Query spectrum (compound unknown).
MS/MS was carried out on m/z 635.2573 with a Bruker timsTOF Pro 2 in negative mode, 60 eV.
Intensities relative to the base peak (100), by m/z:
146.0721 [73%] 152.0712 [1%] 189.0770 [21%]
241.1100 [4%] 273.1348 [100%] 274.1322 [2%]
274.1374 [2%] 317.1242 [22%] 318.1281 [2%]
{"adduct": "[2M-H]-", "fragments": "241.1100 C13H13N4O-; 146.0721 C8H8N3-", "formula": "C15H18N4O4", "smiles": "COC1(C(=O)O)CCN(C(=O)c2cnc3c(c2)c(C)nn3C)C1"}
